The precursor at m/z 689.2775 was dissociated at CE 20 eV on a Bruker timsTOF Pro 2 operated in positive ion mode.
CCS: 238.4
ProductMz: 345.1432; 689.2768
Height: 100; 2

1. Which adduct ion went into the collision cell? [2M+H]+
2. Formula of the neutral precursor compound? C16H19F3N2O3
3. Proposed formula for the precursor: C32H39F6N4O6+
